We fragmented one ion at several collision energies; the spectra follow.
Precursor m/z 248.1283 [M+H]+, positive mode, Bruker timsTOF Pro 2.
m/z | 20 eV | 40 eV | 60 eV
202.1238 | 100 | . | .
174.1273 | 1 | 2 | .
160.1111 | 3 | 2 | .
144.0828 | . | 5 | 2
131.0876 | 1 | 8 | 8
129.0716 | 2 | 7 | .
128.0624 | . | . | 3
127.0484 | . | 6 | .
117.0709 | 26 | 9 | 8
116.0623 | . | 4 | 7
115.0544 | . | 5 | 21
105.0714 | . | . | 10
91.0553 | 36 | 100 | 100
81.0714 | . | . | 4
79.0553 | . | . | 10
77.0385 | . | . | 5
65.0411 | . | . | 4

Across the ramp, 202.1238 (C13H16NO+) is the base peak at the low end and 91.0553 (C7H7+) at the high end.
1. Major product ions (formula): 202.1238 C13H16NO+, 117.0709 C9H9+, 115.0544 C9H7+, 91.0553 C7H7+
2. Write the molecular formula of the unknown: C14H17NO3
3. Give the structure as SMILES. c1(CC2CCN(C(=O)C(=O)O)CC2)ccccc1
